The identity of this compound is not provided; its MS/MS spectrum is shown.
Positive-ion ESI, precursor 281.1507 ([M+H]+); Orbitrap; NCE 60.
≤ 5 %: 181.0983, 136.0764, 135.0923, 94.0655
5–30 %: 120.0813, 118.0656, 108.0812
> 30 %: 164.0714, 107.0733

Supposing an [M+H]+ ion, M works out to 281.1507 - 1.0073 = 280.1434 Da.
A 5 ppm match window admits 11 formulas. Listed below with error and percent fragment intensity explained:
C15H16N6 -0.8 ppm, 46%
C14H20N2O4 +4.0 ppm, 100%
C12H22F2N2OS +4.8 ppm, 31%
C12H17FN6O -4.9 ppm, 47%
Anyone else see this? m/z 164.0714 fits C9H10NO2+ from C14H20N2O4 but nothing from C12H17FN6O.
best_formula=C14H20N2O4 ppm_error=+4.0 rdbe=6
Breaking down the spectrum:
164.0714 C9H10NO2+, loss of C5H11NO2
120.0813 C8H10N+, loss of C6H11NO4
118.0656 C8H8N+, loss of C6H13NO4
108.0812 C7H10N+, loss of C7H11NO4
107.0733 C7H9N+, loss of C7H12NO4
Annotation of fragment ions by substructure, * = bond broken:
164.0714 *C(Cc1ccnc(C)c1)C(=O)O
120.0813 *C(*)Cc1ccnc(C)c1
118.0656 *C(*)Cc1ccnc(C)c1
108.0812 *Cc1ccnc(C)c1
Output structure Cc1cc(CC(NC(=O)OC(C)(C)C)C(=O)O)ccn1, formula C14H20N2O4.
